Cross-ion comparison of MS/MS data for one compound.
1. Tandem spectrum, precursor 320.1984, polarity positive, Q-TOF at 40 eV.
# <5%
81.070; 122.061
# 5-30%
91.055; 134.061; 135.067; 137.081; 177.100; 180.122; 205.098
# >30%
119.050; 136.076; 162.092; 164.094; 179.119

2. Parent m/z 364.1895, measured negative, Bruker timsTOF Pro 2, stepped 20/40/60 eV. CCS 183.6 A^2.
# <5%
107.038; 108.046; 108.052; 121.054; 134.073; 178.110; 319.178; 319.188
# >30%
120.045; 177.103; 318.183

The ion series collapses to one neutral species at 319.1911 from 320.1984 as [M+H]+; 319.1913 from 364.1895 as [M+HCOO]-.
formula	C17H25N3O3
fragments	from the [M+HCOO]- precursor, 318.183 C17H24N3O3-, 177.103 C10H13N2O-, 120.045 C7H6NO-
smiles	CC1(C)OCCC1NC(=O)N1CCN(c2cccc(O)c2)CC1
